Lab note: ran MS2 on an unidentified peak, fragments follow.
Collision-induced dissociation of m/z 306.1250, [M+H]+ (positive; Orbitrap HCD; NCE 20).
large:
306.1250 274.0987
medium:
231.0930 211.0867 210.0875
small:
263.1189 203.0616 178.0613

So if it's [M+H]+, the molecule itself is 306.1250 - 1.0073 = 305.1177 Da.
21 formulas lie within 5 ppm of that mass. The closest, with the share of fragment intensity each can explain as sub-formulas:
C7H18ClF2N7O2 -0.4 ppm, 98%
C15H16FN3O3 +0.5 ppm, 100%
C16H20NO3P -1.2 ppm, 82%
C12H20ClF4NO +2.5 ppm, 67%
Top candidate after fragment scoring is C15H16FN3O3 at +0.5 ppm with RDBE 9.
Given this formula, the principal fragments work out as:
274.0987 C14H13FN3O2+, loss of methanol (CH4O)
231.0930 C13H12FN2O+, loss of C2H5NO2
211.0867 C13H11N2O+, loss of C2H6FNO2
210.0875 C9H12N3O3+, loss of C6H5F
Candidate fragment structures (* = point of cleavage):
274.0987 *CCN1CC2=C(C1=O)C(c1ccccc1F)NC(=O)N2
210.0875 *C1NC(=O)NC2=C1C(=O)N(CCOC)C2
Final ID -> c1(C2NC(=O)NC3=C2C(=O)N(CCOC)C3)ccccc1F | C15H16FN3O3
